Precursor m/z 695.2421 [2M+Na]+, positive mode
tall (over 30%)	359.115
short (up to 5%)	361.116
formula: C15H20N4O3S
instrument: Bruker timsTOF Pro 2
collision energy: 40 eV
ccs: 242.1
